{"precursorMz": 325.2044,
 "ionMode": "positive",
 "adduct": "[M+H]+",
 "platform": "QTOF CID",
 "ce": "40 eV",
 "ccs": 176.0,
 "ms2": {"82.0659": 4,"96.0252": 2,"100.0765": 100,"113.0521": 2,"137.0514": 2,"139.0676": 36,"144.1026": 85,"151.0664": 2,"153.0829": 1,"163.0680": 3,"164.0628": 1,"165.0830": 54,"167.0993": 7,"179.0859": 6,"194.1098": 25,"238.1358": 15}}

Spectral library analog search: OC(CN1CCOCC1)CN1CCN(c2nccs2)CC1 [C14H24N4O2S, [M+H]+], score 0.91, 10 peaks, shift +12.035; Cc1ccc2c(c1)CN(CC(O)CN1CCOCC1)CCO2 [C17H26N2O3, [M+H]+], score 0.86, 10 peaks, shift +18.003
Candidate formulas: C16H25FN4O2 (+3.0 ppm), C16H28N4OS (-3.9 ppm), C15H29FO6 (+7.1 ppm), C11H23F3N8 (-8.2 ppm); 23 CHNOPSFCl formulas within 10 ppm
So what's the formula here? C16H25FN4O2
Annotated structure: OC(CN1CCOCC1)CN1CCN(c2ccc(F)cn2)CC1
